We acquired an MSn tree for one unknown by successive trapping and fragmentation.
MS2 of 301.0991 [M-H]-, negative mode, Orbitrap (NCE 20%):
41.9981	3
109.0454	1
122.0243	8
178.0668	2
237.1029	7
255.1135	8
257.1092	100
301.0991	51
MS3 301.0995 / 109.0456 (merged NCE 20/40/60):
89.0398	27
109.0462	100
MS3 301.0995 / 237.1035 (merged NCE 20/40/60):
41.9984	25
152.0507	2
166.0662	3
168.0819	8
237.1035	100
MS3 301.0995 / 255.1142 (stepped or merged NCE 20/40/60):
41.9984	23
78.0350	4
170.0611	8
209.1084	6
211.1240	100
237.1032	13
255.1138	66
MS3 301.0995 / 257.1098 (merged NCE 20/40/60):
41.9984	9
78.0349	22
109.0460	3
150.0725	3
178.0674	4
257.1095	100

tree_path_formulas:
C16H14FN2O3-, minus C9H8N2O3 gives C7H6F-
C16H14FN2O3-, minus CHFO2 gives C15H13N2O-
C16H14FN2O3-, minus CO2 gives C15H14FN2O-
{"formula": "C16H15FN2O3", "smiles": "O=C(NCCCc1cccc(F)c1)c1ccnc(C(=O)O)c1"}
